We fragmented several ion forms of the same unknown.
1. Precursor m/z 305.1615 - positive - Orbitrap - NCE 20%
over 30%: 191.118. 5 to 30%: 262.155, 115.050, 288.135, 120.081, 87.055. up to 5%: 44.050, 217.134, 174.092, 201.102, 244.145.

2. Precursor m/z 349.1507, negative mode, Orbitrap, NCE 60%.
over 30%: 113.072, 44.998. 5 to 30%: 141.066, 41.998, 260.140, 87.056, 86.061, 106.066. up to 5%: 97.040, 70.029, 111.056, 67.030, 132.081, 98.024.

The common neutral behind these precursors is 304.1542 from 305.1615 as [M+H]+; 304.1525 from 349.1507 as [M+HCOO]-.
{"formula": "C15H20N4O3", "fragments": "from the [M+HCOO]- precursor, 260.140 C14H18N3O2-, 141.066 C6H9N2O2-, 113.072 C5H9N2O-, 87.056 C3H7N2O-, 41.998 CNO-", "smiles": "Cc1ccc(N2CCC(NC(=O)C(C)NC(N)=O)C2=O)cc1"}
